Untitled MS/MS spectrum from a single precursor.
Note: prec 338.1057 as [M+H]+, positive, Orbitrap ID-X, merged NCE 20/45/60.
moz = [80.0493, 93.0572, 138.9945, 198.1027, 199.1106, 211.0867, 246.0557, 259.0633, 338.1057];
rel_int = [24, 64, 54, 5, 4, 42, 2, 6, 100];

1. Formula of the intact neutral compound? C19H16ClN3O
2. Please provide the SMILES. O=C(Nc1cccc(NCc2ccncc2)c1)c1ccccc1Cl
